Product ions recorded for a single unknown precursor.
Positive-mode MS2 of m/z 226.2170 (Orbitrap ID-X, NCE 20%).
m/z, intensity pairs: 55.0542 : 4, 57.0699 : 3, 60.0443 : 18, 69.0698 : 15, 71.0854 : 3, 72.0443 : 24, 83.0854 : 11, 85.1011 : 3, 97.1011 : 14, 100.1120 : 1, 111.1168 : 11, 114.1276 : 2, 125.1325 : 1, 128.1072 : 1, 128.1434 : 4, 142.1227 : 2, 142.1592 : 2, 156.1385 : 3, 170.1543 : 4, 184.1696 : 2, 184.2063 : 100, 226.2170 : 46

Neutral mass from [M+H-H2O]+: 226.2170 + 17.0033 = 243.2203 Da.
There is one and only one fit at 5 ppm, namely C14H29NO2 (error +1.9 ppm, RDBE 1).
Fragment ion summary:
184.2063 C12H26N+, loss of ketene (C2H2O)
97.1011 C7H13+, loss of C7H15NO
72.0443 C3H6NO+, loss of C11H22
69.0698 C5H9+, loss of C9H19NO
60.0443 C2H6NO+, loss of C12H22
Parts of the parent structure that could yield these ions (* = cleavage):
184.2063 *NCCCCCCCCCC(*)(C)C
72.0443 *CNC(C)=O
60.0443 *NC(C)=O
Pretty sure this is N-(10-hydroxy-10-methylundecyl)acetamide, C14H29NO2, SMILES CC(=O)NCCCCCCCCCC(C)(C)O.
